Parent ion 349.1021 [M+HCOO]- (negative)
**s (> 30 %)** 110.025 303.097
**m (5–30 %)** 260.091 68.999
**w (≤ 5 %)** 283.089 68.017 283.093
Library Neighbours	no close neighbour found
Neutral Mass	304.1035
Formula	C13H15F3N2O3
Fragments	303.097 C13H14F3N2O3-, 260.091 C12H13F3NO2-, 110.025 C5H4NO2-
Neutral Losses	CH2O2 (formic acid from the adduct) to 303.097
Smiles	C(N)(=O)c1cc(C(=O)NC2CCCC(C(F)(F)F)C2)co1
Name	N4-[3-(trifluoromethyl)cyclohexyl]furan-2,4-dicarboxamide
Instrument	Bruker timsTOF Pro 2
Collision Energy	40 eV
Ccs	175.3
